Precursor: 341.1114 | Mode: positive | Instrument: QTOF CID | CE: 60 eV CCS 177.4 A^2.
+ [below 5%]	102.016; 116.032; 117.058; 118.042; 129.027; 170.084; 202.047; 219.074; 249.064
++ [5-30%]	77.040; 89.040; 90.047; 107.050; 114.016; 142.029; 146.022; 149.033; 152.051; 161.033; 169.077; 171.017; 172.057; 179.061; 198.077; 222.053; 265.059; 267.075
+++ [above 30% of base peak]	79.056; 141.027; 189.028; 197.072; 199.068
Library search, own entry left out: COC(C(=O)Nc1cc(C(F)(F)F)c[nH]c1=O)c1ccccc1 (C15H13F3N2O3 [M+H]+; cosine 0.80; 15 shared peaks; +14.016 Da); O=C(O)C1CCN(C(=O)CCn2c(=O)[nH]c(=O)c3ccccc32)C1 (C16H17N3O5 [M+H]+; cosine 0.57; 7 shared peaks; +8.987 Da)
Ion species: [M+H]+
Theoretical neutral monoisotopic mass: 340.1035
Which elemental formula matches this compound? C16H15F3N2O3
Top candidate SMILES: FC(F)(F)c1c[nH]c(=O)c(NC(=O)C(OCC)c2ccccc2)c1
